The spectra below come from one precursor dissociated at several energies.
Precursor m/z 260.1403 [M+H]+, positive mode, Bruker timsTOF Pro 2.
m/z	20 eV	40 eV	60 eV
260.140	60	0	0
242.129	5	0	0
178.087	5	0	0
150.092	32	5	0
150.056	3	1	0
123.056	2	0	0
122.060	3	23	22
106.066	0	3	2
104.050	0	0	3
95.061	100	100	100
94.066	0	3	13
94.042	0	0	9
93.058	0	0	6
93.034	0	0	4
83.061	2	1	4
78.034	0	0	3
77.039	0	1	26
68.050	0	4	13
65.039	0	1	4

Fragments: 150.092 C9H12NO+, 122.060 C7H8NO+, 95.061 C5H7N2+, 94.066 C6H8N+, 77.039 C6H5+
Formula: C14H17N3O2
Smiles: CCOc1cccc(NC(=O)Cn2cc(C)cn2)c1
